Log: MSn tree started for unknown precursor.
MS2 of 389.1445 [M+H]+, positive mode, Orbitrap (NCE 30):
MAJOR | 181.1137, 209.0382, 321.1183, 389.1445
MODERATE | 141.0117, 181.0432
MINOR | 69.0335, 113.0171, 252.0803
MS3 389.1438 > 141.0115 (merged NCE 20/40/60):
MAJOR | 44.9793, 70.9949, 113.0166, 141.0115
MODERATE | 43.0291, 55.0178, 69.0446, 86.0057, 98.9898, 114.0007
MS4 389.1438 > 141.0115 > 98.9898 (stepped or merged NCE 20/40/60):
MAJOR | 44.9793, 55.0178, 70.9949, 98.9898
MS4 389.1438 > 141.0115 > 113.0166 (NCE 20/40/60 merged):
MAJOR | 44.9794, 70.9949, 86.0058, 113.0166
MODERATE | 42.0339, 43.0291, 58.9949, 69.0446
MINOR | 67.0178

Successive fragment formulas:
C19H22FN4O2S+ -(C14H17FN2O)-> C5H5N2OS+ -(CH2N2)-> C4H3OS+
C19H22FN4O2S+ -(C14H17FN2O)-> C5H5N2OS+ -(CO)-> C4H5N2S+
1. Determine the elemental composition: C19H21FN4O2S
2. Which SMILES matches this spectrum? O=C(Nc1nc(CC(=O)N2CCN(c3ccc(F)cc3)CC2)cs1)C1CC1
